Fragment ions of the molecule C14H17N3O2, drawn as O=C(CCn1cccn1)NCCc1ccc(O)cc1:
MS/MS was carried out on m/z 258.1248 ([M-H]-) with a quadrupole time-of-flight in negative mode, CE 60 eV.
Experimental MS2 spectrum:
major (> 30 %) at m/z 67.0304.
moderate (5–30 %) at m/z 65.0138 / 93.0341.
minor (≤ 5 %) at m/z 75.0236.
CCS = 159.4
